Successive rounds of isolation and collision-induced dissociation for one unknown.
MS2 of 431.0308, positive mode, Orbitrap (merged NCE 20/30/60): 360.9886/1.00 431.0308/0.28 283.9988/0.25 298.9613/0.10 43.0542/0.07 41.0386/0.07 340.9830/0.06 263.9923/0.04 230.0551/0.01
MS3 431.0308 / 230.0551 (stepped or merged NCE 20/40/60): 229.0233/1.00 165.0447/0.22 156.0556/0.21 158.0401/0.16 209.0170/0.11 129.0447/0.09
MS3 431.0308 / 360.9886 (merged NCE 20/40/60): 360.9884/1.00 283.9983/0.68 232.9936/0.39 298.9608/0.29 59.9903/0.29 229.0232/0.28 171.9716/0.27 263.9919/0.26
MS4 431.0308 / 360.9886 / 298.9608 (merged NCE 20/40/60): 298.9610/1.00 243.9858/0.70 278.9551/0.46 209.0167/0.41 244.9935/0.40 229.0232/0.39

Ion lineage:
C17H15Cl2F2N4OS+, minus C4H6O gives C13H9Cl2F2N4S+
How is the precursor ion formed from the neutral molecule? [M+H]+. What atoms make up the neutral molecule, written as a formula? C17H14Cl2F2N4OS. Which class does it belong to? Azoles / Pyrazoles. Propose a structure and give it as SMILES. CC(C)C(=O)Nc1ncc(-c2cc(C(F)F)nn2-c2c(Cl)cccc2Cl)s1. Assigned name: BMS-5.
